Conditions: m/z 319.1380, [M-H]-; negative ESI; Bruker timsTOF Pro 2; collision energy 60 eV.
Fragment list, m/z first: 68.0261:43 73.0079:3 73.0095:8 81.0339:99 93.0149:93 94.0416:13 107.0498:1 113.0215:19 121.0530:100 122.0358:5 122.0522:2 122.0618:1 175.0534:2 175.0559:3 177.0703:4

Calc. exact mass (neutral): 320.1449
Assign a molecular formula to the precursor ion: C16H17F2N4O-
From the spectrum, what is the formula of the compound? C16H18F2N4O
What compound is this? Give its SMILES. C1CCCC1(NC(=O)CCc1nnc[nH]1)c1ccc(F)cc1F
